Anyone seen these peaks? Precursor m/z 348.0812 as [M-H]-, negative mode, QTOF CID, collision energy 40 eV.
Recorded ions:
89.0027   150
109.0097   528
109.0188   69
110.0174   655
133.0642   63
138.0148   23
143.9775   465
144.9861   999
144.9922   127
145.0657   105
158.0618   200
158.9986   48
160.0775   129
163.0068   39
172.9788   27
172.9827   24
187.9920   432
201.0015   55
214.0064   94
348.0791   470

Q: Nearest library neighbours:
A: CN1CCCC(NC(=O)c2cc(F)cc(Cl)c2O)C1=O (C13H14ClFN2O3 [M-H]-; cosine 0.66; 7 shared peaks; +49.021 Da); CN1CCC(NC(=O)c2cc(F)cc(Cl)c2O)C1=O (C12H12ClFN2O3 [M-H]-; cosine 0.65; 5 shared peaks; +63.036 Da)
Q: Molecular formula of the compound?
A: C18H17ClFNO3
Q: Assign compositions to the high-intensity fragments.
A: 187.9920 C7H4ClFNO2-, 144.9861 C6H3ClFO-, 109.0097 C6H2FO-
Q: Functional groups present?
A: amide, phenol, methoxy, benzene ring, pyrrolidine, aryl fluoride, aryl chloride
Q: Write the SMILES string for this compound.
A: COc1ccccc1C1CCN(C(=O)c2cc(F)cc(Cl)c2O)C1
